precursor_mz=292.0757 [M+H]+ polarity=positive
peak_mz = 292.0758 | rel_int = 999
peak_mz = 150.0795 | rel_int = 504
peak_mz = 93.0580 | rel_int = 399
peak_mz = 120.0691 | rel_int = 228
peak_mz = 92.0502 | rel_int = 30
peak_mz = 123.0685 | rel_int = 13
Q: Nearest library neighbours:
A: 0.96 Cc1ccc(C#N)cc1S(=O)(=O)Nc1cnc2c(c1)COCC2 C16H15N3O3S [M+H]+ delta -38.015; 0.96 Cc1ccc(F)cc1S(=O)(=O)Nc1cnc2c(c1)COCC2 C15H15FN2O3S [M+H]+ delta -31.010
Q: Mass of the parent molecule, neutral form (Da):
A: 291.0678
Q: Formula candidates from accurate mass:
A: C7H19Cl2N5OS (-1.1 ppm), C13H13N3O3S (+2.3 ppm), C8H19FNO5PS (-7.3 ppm), C13H16ClF2NS (+8.3 ppm); 49 CHNOPSFCl formulas within 10 ppm
Q: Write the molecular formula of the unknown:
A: C13H13N3O3S
Q: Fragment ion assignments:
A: 150.0795 C8H10N2O+; 120.0691 C7H8N2+; 93.0580 C6H7N+
Q: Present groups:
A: sulfonamide; pyridine
Q: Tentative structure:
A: O=S(=O)(Nc1cnc2c(c1)COCC2)c1cccnc1
Q: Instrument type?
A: Bruker timsTOF Pro 2
Q: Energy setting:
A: stepped 20/40/60 eV
Q: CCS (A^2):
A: 166.5
